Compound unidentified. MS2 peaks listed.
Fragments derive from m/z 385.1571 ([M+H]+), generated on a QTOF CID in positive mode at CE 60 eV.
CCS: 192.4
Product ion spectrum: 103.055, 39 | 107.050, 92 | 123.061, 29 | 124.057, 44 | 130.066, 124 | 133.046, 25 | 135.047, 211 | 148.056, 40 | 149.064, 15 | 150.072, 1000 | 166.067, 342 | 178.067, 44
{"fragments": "178.067 C10H9FNO+, 166.067 C9H9FNO+, 150.072 C9H9FN+, 148.056 C9H7FN+, 124.057 C7H7FN+", "formula": "C21H21FN2O4", "groups": "carboxylic acid, amide, lactam, benzene ring, aryl fluoride", "smiles": "N(C)(Cc1ccc(C(=O)O)cc1)C(=O)CCN1C(=O)CCc2cc(F)ccc21"}
